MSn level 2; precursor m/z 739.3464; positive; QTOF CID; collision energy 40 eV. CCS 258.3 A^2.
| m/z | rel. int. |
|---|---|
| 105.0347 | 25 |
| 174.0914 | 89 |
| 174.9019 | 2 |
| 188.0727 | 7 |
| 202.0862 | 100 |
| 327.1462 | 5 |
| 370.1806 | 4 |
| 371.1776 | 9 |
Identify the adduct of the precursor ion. [2M+H]+
Write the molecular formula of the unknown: C20H23N3O4
What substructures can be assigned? amide; benzene ring; piperidine; pyrrolidine
Assigned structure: O=C(C1CCCN1C(=O)c1ccccc1)N1CCC(c2cc(O)no2)CC1
